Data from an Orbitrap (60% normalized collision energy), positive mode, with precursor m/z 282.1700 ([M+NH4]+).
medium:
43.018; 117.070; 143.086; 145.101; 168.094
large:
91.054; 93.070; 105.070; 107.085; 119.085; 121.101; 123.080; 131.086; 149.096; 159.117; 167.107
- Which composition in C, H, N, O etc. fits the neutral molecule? C15H20O4
- Best-matching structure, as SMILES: C=C(C(=O)O)C1CC2(C)C(=O)CCC23OC1CC3C
- Annotated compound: Ambrosic acid
